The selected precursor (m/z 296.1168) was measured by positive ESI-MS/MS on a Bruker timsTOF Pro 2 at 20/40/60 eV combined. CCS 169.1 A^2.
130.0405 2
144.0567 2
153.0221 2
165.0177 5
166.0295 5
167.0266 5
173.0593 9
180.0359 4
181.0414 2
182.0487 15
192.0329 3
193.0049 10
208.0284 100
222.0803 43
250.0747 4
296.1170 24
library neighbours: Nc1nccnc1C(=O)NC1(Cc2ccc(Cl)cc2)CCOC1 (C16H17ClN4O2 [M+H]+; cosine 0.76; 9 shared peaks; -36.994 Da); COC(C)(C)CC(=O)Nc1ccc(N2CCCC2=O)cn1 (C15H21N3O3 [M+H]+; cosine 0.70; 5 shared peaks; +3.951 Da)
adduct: [M+H]+
candidate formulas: C14H18ClN3O2 (+2.6 ppm), C9H18FN5O3S (-6.5 ppm), C8H18F4N3O2P (+7.6 ppm); 31 CHNOPSFCl formulas within 10 ppm
formula: C14H18ClN3O2
precursor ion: C14H19ClN3O2+
groups: amide; benzene ring; imidazole; aryl chloride
smiles: CCOC(CC)C(=O)Nc1nc2cc(Cl)ccc2n1C
